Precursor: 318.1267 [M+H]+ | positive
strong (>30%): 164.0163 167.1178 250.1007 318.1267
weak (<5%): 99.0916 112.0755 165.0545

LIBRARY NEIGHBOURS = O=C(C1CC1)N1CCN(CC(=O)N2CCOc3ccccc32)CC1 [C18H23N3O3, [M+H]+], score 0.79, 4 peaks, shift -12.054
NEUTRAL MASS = 317.1198
CANDIDATE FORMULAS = C16H19N3O2S (-1.2 ppm), C11H20ClN7S (+1.5 ppm), C10H25Cl2N5S (-4.3 ppm); 25 CHNOPSFCl formulas within 5 ppm
FORMULA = C16H19N3O2S
PRECURSOR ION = C16H20N3O2S+
SMILES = O=C(C1CC1)N1CCN(Cc2nc(-c3ccco3)cs2)CC1
INSTRUMENT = Orbitrap ID-X
COLLISION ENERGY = NCE 20%
